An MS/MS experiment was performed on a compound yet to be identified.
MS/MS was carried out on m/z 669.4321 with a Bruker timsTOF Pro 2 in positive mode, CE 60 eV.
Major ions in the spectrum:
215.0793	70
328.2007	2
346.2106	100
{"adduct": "[2M+Na]+", "formula": "C17H29N3O3", "smiles": "OC(CNC(=O)c1c(C)nc(C(C)(C)C)[nH]c1=O)C(CC)CC", "name": "2-tert-butyl-N-(3-ethyl-2-hydroxypentyl)-4-methyl-6-oxo-1,6-dihydropyrimidine-5-carboxamide"}
